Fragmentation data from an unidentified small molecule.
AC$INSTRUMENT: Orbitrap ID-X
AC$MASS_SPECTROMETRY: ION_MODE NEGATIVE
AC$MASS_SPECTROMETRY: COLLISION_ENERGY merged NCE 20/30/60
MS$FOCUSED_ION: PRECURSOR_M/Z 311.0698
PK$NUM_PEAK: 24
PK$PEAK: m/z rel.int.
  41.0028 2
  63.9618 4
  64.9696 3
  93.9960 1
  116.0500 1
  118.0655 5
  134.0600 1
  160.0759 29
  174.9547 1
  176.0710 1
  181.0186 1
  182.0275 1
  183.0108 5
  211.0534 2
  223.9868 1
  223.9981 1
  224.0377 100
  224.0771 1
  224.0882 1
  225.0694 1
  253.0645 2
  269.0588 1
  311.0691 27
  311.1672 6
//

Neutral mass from [M-H]-: 311.0698 + 1.0073 = 312.0771 Da.
Neutral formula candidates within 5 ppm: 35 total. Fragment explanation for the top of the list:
C7H14F5N4O2P -1.2 ppm, 92%
C15H13N4O2P -1.7 ppm, 91%
C13H16N2O5S -2.9 ppm, 97%
C11H15F3N2O3S +4.9 ppm, 97%
Coverage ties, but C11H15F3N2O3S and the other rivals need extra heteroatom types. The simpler C13H16N2O5S is right (-2.9 ppm; RDBE 7).
How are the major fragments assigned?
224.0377 C10H10NO3S-, loss of C3H5NO2
160.0759 C10H10NO-, loss of C3H5NO4S
118.0655 C8H8N-, loss of C5H7NO5S
63.9618 O2S-, loss of C13H15N2O3
Spectrum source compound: CC(=O)N1CCc2ccc(S(=O)(=O)N(C)CC(=O)O)cc21, C13H16N2O5S.
